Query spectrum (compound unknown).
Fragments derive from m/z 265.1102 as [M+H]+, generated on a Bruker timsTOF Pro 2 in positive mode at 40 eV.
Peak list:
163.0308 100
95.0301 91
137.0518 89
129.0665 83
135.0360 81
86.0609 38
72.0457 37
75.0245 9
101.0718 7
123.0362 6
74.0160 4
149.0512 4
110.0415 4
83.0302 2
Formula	C12H13FN4O2
Smiles	CN(C)C(=O)CNc1nc(-c2ccc(F)cc2)no1
